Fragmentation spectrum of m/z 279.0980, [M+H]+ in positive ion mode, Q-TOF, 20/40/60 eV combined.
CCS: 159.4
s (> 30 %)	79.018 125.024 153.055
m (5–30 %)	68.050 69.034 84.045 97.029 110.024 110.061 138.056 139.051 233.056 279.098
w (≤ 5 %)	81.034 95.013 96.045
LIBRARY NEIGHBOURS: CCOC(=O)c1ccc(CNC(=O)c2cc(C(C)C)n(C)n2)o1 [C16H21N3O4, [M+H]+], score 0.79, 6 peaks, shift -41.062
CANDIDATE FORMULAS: C12H20FO2PS (+0.6 ppm), C13H14N2O5 (+1.6 ppm), C16H19ClS (+4.0 ppm), C8H15ClN6O3 (+4.7 ppm), C8H15ClF4N4 (-5.1 ppm); 30 CHNOPSFCl formulas within 10 ppm
FORMULA: C13H14N2O5
NEUTRAL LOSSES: C2H6O (ethanol) to 233.056
SMILES: CCOC(=O)c1ccc(CNC(=O)c2cc(C)on2)o1
